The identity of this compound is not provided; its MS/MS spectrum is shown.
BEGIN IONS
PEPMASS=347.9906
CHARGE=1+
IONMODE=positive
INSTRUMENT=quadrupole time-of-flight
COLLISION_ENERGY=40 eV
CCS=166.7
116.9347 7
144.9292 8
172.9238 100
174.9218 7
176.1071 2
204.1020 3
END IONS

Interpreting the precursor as [M+H]+ gives M = 347.9906 - 1.0073, i.e. 346.9833 Da.
Elemental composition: C12H14BrNO4S, +1.8 ppm, RDBE 6.
MS2 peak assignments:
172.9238 C5H2BrO2+, loss of C7H13NO2S
144.9292 C4H2BrO+, loss of C8H13NO3S
116.9347 C3H2Br+, loss of C9H13NO4S
Q: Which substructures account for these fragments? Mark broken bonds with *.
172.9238 *C(=O)c1coc(Br)c1
144.9292 *c1coc(Br)c1
Name: 5-bromo-N-(1,1-dioxo-1lambda6-thiolan-3-yl)-N-(prop-2-en-1-yl)furan-3-carboxamide; Formula: C12H14BrNO4S; SMILES: C=CCN(C(=O)c1coc(Br)c1)C1CCS(=O)(=O)C1
